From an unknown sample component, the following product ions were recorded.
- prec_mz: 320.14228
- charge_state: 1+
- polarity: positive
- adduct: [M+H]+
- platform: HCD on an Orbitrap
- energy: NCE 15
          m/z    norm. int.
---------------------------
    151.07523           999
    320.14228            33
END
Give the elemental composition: C16H21N3O2S
Compound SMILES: COc1ccc(CNCCCSc2ncccn2)c(OC)c1
Exam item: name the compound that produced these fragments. N-(2,4-dimethoxybenzyl)-N-[3-(2-pyrimidinylsulfanyl)propyl]amine
